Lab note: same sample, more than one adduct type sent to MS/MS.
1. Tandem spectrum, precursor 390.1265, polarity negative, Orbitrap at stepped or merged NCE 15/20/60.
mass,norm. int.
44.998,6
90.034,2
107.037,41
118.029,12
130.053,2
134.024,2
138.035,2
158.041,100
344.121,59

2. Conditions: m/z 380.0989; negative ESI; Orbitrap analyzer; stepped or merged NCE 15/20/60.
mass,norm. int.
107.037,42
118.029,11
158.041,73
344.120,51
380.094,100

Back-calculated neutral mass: 345.1283 from 390.1265 as [M+HCOO]-, 345.1295 from 380.0989 as [M+Cl]-.
Which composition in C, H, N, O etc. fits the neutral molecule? C18H17F2N3O2
Which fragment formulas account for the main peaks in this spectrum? from the [M+Cl]- precursor, 344.120 C18H16F2N3O2-, 118.029 C7H4NO-
Structure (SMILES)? CCn1cc(NC(=O)Nc2ccc(OC(F)F)cc2)c2ccccc21
